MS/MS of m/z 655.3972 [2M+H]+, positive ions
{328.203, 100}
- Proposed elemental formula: C19H25N3O2
- Which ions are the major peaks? 328.203 C19H26N3O2+
- Instrument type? Bruker timsTOF Pro 2
- Collision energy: 20 eV
- CCS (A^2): 260.0
